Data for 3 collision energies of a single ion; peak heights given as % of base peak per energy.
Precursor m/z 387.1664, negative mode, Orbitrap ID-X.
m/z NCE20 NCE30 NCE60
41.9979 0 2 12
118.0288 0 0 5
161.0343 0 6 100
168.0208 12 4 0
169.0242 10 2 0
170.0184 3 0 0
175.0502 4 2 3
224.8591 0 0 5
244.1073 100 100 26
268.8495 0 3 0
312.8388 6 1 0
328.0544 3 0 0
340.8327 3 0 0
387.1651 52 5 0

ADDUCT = [M-H]-
FRAGMENTS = 244.1073 C13H14N3O2-, 41.9979 CNO-
FORMULA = C19H24N4O5
SMILES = CCOC(=O)C(C)NC(=O)N1CCC(n2c(=O)[nH]c3ccccc3c2=O)CC1
NAME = ethyl 2-(4-(2,4-dioxo-1,2-dihydroquinazolin-3(4H)-yl)piperidine-1-carboxamido)propanoate
